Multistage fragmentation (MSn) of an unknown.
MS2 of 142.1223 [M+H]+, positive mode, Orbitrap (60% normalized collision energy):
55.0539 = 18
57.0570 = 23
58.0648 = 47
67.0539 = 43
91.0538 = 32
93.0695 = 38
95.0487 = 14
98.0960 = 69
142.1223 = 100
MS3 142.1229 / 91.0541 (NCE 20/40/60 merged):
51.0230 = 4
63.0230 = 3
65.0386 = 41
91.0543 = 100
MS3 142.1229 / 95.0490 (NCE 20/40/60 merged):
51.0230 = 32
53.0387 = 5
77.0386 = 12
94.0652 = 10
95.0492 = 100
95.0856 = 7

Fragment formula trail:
C8H16NO+, minus CH9NO gives C7H7+
C8H16NO+, minus C2H9N gives C6H7O+
1. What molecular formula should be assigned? C8H15NO
2. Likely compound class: Alkaloids and derivatives > Tropane alkaloids
3. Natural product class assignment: Alkaloids / Ornithine alkaloids
4. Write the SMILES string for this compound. CN1C2CCC1CC(O)C2
5. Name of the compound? Tropine
6. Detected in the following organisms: Duboisia myoporoides, Datura inoxia and others
